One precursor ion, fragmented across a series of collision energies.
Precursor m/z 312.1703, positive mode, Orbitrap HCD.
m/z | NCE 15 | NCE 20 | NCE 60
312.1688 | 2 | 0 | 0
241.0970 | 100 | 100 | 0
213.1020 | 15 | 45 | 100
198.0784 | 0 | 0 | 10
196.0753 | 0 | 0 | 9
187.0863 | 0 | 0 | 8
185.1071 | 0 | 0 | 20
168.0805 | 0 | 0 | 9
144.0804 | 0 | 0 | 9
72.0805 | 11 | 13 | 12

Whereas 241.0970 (C14H13N2O2+) is the most intense fragment under gentle conditions, 213.1020 (C13H13N2O+) prevails under harsh ones.
1. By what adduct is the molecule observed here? [M+H]+
2. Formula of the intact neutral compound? C18H21N3O2
3. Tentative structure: Cc1ccc(-c2ccc(=O)n(C(C)C(=O)N3CCCC3)n2)cc1
